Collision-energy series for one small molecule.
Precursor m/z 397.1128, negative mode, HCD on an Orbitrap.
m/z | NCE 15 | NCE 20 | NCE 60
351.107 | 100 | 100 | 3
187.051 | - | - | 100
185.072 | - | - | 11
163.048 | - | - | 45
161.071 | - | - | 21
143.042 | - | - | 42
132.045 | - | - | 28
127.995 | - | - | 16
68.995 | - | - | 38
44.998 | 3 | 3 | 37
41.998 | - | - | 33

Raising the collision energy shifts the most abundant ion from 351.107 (C16H14F3N4O2-) to 187.051 (C10H7N2O2-).
ADDUCT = [M+HCOO]-
FRAGMENTS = 351.107 C16H14F3N4O2-; 187.051 C10H7N2O2-; 163.048 C6H6F3N2-; 161.071 C9H9N2O-; 143.042 C6H5F2N2-; 132.045 C8H6NO-; 68.995 CF3-; 41.998 CNO-
FORMULA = C16H15F3N4O2
SMILES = Cc1nn(CC(F)(F)F)cc1C(=O)Nc1ccc2c(c1)C(=O)NCC2
